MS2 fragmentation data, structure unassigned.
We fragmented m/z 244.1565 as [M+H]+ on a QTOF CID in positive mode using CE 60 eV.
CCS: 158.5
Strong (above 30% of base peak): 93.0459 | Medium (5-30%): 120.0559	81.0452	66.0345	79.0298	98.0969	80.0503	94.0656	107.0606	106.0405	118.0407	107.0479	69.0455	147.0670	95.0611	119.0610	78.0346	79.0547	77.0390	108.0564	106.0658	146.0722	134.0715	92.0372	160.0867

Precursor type [M+H]+; M(neutral) = 244.1565 - 1.0073 = 243.1492 Da.
Got 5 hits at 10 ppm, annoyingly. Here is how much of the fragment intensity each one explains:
C10H18FN5O -1.3 ppm, 78%
C13H17N5 +3.4 ppm, 100%
C12H22ClN3 -4.1 ppm, 30%
Note: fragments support C13H17N5 best. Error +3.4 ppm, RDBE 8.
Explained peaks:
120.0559 C6H6N3+, loss of C7H12N2
98.0969 C6H12N+, loss of C7H6N4
81.0452 C4H5N2+, loss of C9H13N3
80.0503 C5H6N+, loss of C8H12N4
79.0298 C4H3N2+, loss of C9H15N3
Pieces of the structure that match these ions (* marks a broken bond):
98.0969 *N1CCCC(C)C1
81.0452 *c1cncc(*)n1
80.0503 *C1CCCN(*)C1
79.0298 *c1cncc(*)n1
Result: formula C13H17N5, SMILES CC1CCCN(c2cncc(-n3cccn3)n2)C1
